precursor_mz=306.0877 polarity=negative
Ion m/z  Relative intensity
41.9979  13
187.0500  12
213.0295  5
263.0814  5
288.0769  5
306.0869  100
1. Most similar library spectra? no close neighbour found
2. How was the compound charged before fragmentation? [M-H]-
3. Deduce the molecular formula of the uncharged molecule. C17H13N3O3
4. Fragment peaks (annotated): 288.0769 C17H10N3O2-, 263.0814 C16H11N2O2-, 213.0295 C11H5N2O3-, 187.0500 C10H7N2O2-, 41.9979 CNO-
5. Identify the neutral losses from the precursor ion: H2O (water) to 288.0769, CHNO (isocyanic acid) to 263.0814
6. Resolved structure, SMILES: Nc1nc2cc3c(cc2cc1C(=O)Nc1ccccc1)OCO3
7. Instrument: Orbitrap ID-X
8. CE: NCE 20
